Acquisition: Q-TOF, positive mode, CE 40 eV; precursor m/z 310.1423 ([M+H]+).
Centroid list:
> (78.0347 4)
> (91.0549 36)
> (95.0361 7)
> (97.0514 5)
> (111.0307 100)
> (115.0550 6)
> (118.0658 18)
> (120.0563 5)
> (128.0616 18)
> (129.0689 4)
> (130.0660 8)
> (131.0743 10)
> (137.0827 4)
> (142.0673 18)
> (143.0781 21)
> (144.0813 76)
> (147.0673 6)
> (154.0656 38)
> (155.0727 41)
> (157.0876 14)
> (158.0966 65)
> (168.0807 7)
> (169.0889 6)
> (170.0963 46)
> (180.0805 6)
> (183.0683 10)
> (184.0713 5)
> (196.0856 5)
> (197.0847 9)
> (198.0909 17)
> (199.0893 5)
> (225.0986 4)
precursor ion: C15H16N7O+
fragments: 196.0856 C12H10N3+, 183.0683 C10H7N4+, 111.0307 C3H3N4O+, 95.0361 C3H3N4+, 91.0549 C7H7+
formula: C15H15N7O
groups: amide, benzene ring
smiles: n1nc[nH]c1NC(=O)c1nnn(-c2ccc(C)cc2)c1C1CC1
